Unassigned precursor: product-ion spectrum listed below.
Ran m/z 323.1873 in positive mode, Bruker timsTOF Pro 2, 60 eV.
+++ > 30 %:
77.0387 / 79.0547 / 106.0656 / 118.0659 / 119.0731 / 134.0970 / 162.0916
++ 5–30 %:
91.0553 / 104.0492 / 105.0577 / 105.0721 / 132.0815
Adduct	[M+H]+
Diagnostic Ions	77.0387 = phenyl
Formula	C19H22N4O
Rdbe	11
Groups	amide; aniline nitrogen; nitrile; benzene ring; pyridine
Smiles	CCN(C)c1ccc(C(=O)N(CCC#N)Cc2ccccn2)cc1
